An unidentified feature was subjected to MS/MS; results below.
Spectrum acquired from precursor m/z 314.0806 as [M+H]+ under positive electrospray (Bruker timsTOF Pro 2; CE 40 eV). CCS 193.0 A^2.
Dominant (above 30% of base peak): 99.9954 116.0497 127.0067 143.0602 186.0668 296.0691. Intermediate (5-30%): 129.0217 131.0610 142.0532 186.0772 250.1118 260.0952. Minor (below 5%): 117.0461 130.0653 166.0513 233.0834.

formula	C15H12ClN5O
smiles	c1nc(C)nc(C(=O)Nc2cccc(-c3ccn[nH]3)c2)c1Cl
